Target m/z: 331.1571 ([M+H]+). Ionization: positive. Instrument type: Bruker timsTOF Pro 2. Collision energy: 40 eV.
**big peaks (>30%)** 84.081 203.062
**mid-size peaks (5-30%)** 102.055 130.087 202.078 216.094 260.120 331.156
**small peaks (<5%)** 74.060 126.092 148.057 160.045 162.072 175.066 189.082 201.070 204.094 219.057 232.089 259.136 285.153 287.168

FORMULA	C17H19FN4O2
SMILES	Cc1cc(F)ccc1-n1ccc(C(=O)N2CCCNC(=O)C2C)n1
